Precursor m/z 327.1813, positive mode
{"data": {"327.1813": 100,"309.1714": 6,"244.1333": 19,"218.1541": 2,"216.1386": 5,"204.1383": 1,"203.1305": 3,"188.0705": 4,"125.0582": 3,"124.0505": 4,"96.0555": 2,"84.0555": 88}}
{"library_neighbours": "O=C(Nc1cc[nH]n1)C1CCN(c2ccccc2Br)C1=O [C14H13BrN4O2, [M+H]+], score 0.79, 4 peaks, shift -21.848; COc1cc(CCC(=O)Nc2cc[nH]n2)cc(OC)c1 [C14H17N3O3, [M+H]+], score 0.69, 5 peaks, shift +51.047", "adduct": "[M+H]+", "formula": "C18H22N4O2", "precursor_ion": "C18H23N4O2+", "fragments": "309.1714 C18H21N4O+; 244.1333 C15H18NO2+; 216.1386 C14H18NO+; 203.1305 C13H17NO+; 188.0705 C11H10NO2+; 125.0582 C5H7N3O+; 124.0505 C5H6N3O+; 84.0555 C3H6N3+", "smiles": "CC(C)CCn1ccc2c(OCC(=O)Nc3ncc[nH]3)cccc21", "instrument": "Orbitrap ID-X", "collision_energy": "NCE 20"}
